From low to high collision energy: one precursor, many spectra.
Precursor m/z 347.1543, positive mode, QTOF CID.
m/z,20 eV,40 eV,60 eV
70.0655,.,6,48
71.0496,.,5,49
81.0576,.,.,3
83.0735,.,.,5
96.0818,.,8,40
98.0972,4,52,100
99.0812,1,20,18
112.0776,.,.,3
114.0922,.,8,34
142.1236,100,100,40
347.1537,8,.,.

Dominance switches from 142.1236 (C8H16NO+) to 98.0972 (C6H12N+) across the collision energy range.
{"adduct": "[M+H]+", "fragments": "142.1236 C8H16NO+, 114.0922 C6H12NO+, 99.0812 C6H11O+, 98.0972 C6H12N+, 96.0818 C6H10N+, 71.0496 C4H7O+, 70.0655 C4H8N+", "formula": "C17H22N4O2S", "smiles": "CCOC1CCN(Cc2nnc(C(=O)Nc3ccccc3)s2)CC1"}
